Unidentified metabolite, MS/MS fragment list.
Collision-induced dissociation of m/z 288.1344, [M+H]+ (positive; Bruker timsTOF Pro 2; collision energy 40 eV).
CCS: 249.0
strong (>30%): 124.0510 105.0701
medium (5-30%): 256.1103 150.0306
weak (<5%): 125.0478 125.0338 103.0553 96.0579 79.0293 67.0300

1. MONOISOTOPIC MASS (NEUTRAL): 287.1270
2. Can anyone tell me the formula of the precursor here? C15H18N3O3+
3. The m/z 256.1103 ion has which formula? C14H14N3O2+
4. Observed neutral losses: CH4O (methanol) to 256.1103
5. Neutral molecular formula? C15H17N3O3
6. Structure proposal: c1(CC(=O)Nc2cc(C(=O)OC)nn2C)ccccc1C
7. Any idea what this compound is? methyl 1-methyl-5-[2-(2-methylphenyl)acetamido]-1H-pyrazole-3-carboxylate
